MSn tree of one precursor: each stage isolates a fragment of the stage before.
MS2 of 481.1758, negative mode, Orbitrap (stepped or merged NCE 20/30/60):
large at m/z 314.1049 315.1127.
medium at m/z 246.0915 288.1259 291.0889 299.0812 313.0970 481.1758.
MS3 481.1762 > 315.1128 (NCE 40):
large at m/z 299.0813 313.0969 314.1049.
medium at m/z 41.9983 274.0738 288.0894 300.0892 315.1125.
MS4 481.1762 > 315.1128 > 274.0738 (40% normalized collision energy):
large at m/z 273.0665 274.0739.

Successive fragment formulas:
C29H25N2O5- -(C9H10O3)-> C20H15N2O2- -(C3H5)-> C17H10N2O2-
Q: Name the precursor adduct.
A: [M-H]-
Q: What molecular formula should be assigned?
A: C29H26N2O5
Q: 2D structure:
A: Cc1noc(-c2ccc(-c3ccc(C4(C(=O)O)CC4)cc3)cc2)c1NC(=O)OC(C)c1ccccc1
